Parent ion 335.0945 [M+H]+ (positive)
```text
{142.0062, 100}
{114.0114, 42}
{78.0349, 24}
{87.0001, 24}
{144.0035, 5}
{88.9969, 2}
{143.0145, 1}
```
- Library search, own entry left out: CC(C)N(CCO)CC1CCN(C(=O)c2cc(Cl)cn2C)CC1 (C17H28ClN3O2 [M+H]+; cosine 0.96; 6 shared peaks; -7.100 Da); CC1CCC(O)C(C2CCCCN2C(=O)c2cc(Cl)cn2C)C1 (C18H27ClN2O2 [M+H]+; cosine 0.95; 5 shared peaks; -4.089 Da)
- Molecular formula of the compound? C12H19ClN4O3S
- Molecular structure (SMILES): O=C(c1cc(Cl)cn1C)N1CCC(NS(=O)(=O)NC)CC1
- MS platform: Bruker timsTOF Pro 2
- CE: 60 eV
- Collision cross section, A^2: 241.1
